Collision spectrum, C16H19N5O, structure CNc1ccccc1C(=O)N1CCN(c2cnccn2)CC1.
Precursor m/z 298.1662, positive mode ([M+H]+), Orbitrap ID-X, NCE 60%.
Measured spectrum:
- 77.0383:3 (C6H5+)
- 79.0539:24 (C6H7+)
- 91.0539:41 (C7H7+)
- 95.0488:13
- 105.0332:3 (C7H5O+)
- 105.0445:3 (C6H5N2+)
- 106.0648:59 (C7H8N+)
- 107.0488:2 (C7H7O+)
- 109.0645:5
- 116.0492:34 (C8H6N+)
- 132.0442:4 (C8H6NO+)
- 134.0597:100 (C8H8NO+)
